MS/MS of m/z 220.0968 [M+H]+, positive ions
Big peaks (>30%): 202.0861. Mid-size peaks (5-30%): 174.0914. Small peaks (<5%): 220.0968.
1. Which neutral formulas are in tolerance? C12H13NO3 (-0.1 ppm), C10H15F2NS (+0.9 ppm), C7H14ClN5O (+3.8 ppm); 4 CHNOPSFCl formulas within 5 ppm
2. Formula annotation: C12H13NO3
3. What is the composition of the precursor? C12H14NO3+
4. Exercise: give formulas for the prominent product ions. 202.0861 C12H12NO2+; 174.0914 C11H12NO+
5. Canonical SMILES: O=C(O)CCC1Cc2ccccc2NC1=O
6. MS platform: Orbitrap ID-X
7. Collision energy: NCE 15%
